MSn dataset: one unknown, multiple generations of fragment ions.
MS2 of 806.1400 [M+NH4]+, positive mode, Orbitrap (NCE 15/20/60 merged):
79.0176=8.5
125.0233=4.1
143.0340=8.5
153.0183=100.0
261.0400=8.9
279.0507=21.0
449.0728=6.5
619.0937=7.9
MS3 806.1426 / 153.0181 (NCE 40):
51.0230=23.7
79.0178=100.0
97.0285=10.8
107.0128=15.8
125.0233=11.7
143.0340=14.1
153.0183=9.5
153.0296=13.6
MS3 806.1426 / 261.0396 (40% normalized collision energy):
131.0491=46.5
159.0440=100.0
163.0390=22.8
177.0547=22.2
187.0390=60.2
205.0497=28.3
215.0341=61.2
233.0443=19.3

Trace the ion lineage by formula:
C34H32NO22+, minus C27H27NO18 gives C7H5O4+
Formula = C34H28O22
Class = Phenylpropanoids and polyketides / Tannins
Np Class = Shikimates and Phenylpropanoids / Phenolic acids (C6-C1)
Name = 1,3,4,6-Tetragalloylglucose
Smiles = O=C(OCC1OC(OC(=O)c2cc(O)c(O)c(O)c2)C(O)C(OC(=O)c2cc(O)c(O)c(O)c2)C1OC(=O)c1cc(O)c(O)c(O)c1)c1cc(O)c(O)c(O)c1
Reported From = Euphorbia helioscopia, Euphorbia watanabei, Euphorbia maculata, Euphorbia lunulata and others
